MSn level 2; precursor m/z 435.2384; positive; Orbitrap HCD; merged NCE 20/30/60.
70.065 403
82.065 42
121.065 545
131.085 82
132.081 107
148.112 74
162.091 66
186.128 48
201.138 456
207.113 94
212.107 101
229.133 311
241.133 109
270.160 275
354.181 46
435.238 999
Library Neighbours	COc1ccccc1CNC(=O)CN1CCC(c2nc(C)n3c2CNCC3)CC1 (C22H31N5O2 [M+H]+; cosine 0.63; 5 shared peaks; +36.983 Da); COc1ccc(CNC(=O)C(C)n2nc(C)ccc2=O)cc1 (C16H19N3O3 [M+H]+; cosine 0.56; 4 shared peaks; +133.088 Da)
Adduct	[M+H]+
Neutral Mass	434.2318
Formula	C25H30N4O3
Fragments	270.160 C16H20N3O+, 229.133 C14H17N2O+, 201.138 C13H17N2+, 121.065 C8H9O+, 70.065 C4H8N+
Class	Carboxylic acids and derivatives
Groups	amide; lactam; methoxy; tertiary amine; benzene ring; piperidine
Smiles	COc1cccc(CNC(=O)CN2CCC3(CC2)N=C(c2ccc(C)c(C)c2)C(=O)N3)c1
